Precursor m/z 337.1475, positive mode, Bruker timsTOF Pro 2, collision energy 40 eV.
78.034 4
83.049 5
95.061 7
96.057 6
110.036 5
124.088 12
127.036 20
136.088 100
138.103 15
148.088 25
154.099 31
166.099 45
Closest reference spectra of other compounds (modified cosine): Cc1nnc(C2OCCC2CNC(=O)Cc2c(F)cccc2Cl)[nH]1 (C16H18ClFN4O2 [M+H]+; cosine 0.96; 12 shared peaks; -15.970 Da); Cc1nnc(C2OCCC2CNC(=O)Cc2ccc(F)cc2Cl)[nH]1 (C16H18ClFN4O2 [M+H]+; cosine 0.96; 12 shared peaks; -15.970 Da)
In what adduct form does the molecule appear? [M+H]+
Possible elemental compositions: C16H18F2N4O2 (+1.3 ppm), C10H20N6O7 (+2.6 ppm), C8H23ClF2N8S (-6.2 ppm); 57 CHNOPSFCl formulas within 10 ppm
Best-fit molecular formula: C16H18F2N4O2
MS2 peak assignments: 127.036 C7H5F2+; 83.049 C5H7O+; 78.034 C5H4N+
Which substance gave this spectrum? 2-(2,4-difluorophenyl)-N-{[(2S,3S)-2-(5-methyl-4H-1,2,4-triazol-3-yl)oxolan-3-yl]methyl}acetamide
Write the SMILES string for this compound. c1c(F)ccc(CC(=O)NCC2CCOC2c2nnc(C)[nH]2)c1F
